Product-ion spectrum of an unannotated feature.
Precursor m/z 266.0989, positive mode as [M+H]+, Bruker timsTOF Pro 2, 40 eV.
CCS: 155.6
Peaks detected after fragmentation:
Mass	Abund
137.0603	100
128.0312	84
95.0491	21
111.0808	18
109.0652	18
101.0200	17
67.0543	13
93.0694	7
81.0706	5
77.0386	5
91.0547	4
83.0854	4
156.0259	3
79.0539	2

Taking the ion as [M+H]+, the neutral mass is 266.0989 - 1.0073 = 265.0916 Da.
23 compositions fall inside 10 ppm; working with C14H13F2NO2 (+0.7 ppm; RDBE 8).
Fragment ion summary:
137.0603 C8H9O2+, loss of C6H5F2N
128.0312 C6H4F2N+, loss of C8H10O2
111.0808 C7H11O+, loss of C7H3F2NO
109.0652 C7H9O+, loss of C7H5F2NO
95.0491 C6H7O+, loss of C8H7F2NO
93.0694 C7H9+, loss of C7H5F2NO2
67.0543 C5H7+, loss of C9H7F2NO2
Suggested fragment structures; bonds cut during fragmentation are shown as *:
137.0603 *C(=O)c1c(C)oc(C)c1C
128.0312 *Nc1ccc(F)cc1F
111.0808 *c1c(C)oc(C)c1C
109.0652 *c1c(C)oc(C)c1C
Record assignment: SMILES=Cc1oc(C)c(C(=O)Nc2ccc(F)cc2F)c1C; formula=C14H13F2NO2
